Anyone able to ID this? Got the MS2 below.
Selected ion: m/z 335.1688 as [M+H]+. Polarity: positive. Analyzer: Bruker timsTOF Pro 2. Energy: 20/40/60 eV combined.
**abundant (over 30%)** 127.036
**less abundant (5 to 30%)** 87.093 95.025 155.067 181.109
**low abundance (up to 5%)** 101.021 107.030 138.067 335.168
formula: C17H20F2N4O
groups: amide, tertiary amine, benzene ring, piperazine, pyrazole, aryl fluoride
smiles: CCC(c1ccc(F)cc1F)N1CCN(C(=O)c2cn[nH]c2)CC1
